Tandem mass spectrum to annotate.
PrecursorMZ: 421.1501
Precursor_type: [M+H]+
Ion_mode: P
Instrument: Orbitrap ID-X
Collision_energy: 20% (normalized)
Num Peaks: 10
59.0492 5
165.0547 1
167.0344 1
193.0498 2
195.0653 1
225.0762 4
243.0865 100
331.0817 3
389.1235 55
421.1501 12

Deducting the [M+H]+ adduct from the precursor gives 421.1501 - 1.0073 = 420.1428 Da.
Q: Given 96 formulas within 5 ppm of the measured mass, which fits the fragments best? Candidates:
C14H24N6O7S +0.3 ppm, 100%
C18H24F3N2O4P +0.6 ppm, 100%
C16H21N8O4P +1.2 ppm, 100%
C17H20F4N4O4 +1.8 ppm, 100%
C21H24O9 +1.9 ppm, 100%
Coverage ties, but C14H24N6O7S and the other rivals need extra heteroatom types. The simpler C21H24O9 is right (+1.9 ppm; RDBE 10).
Explained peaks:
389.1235 C20H21O8+, loss of methanol (CH4O)
225.0762 C11H13O5+, loss of C10H12O4
59.0492 C3H7O+, loss of C18H18O8
Pretty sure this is o1cc(C(=O)c2c(OC)cc(OC)cc2C(=O)OC)c(=O)c(OC)c1CC(C)OC - formula checks out as C21H24O9.
